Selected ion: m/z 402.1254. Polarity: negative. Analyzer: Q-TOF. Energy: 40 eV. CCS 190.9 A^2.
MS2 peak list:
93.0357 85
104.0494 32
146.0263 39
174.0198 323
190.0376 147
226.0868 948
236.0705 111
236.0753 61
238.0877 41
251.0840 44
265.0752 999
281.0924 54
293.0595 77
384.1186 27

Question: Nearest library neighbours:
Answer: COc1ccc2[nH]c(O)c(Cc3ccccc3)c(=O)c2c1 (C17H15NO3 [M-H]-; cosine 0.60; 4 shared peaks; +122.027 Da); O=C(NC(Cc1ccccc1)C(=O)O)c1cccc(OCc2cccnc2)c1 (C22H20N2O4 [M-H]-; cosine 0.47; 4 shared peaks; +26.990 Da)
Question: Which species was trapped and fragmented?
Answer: [M-H]-
Question: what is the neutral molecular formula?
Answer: C23H18FN3O3
Question: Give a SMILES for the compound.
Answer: O=C(NCc1ccccc1)c1cccc(OCc2nc(-c3ccc(F)cc3)no2)c1
